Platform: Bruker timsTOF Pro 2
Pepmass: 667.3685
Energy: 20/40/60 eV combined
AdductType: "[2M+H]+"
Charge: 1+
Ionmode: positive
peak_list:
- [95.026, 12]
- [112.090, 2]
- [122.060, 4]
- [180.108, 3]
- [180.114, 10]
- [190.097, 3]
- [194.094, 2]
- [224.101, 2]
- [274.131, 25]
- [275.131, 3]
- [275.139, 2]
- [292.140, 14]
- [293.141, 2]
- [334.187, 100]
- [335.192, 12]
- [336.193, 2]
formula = C16H23N5O3
fragments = 334.187 C16H24N5O3+; 292.140 C13H18N5O3+; 274.131 C13H16N5O2+; 180.114 C9H14N3O+; 95.026 C4H3N2O+
name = 3-[(3-methyl-1,2,4-oxadiazol-5-yl)methyl]-1-[1-(propan-2-yl)-1H-pyrazole-5-carbonyl]piperidin-3-ol
smiles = Cc1noc(CC2(O)CCCN(C(=O)c3ccnn3C(C)C)C2)n1
